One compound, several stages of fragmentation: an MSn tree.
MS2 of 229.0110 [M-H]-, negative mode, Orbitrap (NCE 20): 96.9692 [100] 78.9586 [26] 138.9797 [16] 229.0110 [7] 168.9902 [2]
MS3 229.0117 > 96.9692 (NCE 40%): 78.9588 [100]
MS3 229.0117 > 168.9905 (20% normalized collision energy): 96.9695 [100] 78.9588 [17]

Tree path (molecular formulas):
C5H10O8P- -(C5H8O4)-> H2O4P-
C5H10O8P- -(C2H4O2)-> C3H6O6P-
What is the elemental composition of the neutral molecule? C5H11O8P
Natural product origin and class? Carbohydrates / Saccharides / Monosaccharides
SMILES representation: O=P(O)(O)OCC(O)C(O)C(O)C=O
Structure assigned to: ribose-5-phosphate
